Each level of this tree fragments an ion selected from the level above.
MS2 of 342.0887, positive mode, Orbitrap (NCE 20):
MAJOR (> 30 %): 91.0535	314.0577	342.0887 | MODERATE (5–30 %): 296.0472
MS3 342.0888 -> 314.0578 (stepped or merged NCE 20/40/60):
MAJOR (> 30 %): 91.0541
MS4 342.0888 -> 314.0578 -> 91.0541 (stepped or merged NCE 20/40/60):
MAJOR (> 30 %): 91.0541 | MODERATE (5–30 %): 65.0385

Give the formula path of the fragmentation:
C19H17ClNO3+ -(C2H4)-> C17H13ClNO3+ -(C10H6ClNO3)-> C7H7+
{"adduct": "[M+H]+", "formula": "C19H16ClNO3", "smiles": "CCOC(=O)c1cnc2cc(Cl)ccc2c1OCc1ccccc1"}
